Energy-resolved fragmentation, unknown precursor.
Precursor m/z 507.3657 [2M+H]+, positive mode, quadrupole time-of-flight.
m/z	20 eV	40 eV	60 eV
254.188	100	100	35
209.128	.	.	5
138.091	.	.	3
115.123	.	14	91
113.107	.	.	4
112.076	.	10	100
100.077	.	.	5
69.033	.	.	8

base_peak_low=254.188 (C13H24N3O2+); base_peak_high=112.076 (C6H10NO+)
Give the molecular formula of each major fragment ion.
254.188 C13H24N3O2+; 115.123 C6H15N2+; 112.076 C6H10NO+
Formula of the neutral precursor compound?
C13H23N3O2
Elucidated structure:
CCN1CCN(C(=O)C2CC(C)CC(=O)N2)CC1
